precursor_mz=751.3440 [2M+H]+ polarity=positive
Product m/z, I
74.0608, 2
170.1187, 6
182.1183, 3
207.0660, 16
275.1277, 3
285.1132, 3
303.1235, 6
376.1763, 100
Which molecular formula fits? C20H25NO6
Assign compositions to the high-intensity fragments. 376.1763 C20H26NO6+; 303.1235 C17H19O5+; 207.0660 C11H11O4+; 182.1183 C10H16NO2+; 170.1187 C9H16NO2+
Assigned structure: COc1c(C)c2c(c(O)c1CC=C(C)CCC(=O)N1CC(O)C1)C(=O)OC2
Instrument: Bruker timsTOF Pro 2
Collision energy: 20/40/60 eV combined
CCS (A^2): 253.0
